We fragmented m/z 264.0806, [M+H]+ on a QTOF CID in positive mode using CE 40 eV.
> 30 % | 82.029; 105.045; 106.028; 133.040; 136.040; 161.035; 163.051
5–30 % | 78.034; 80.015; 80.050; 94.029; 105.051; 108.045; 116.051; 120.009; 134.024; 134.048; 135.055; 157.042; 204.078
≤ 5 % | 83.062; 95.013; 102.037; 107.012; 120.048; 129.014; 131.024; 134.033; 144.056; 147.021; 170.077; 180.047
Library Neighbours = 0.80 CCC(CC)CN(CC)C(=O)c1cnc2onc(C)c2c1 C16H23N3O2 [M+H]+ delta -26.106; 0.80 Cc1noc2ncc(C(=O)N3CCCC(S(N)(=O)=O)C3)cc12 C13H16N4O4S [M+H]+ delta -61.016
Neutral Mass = 263.0728
Candidate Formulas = C10H7F2N7 (+0.9 ppm), C6H12F3N3O5 (+1.6 ppm), C12H13N3O2S (+1.8 ppm), C10H18NO3PS (-4.5 ppm), C8H13N3O7 (-7.7 ppm); 29 CHNOPSFCl formulas within 10 ppm
Formula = C12H13N3O2S
Fragments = 204.078 C10H10N3O2+; 163.051 C8H7N2O2+; 161.035 C8H5N2O2+; 135.055 C7H7N2O+; 133.040 C7H5N2O+; 105.045 C6H5N2+; 82.029 C4H4NO+; 78.034 C5H4N+
Rdbe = 8
Groups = amide; thioether; pyridine
Smiles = Cc1noc2ncc(C(=O)N3CCSCC3)cc12
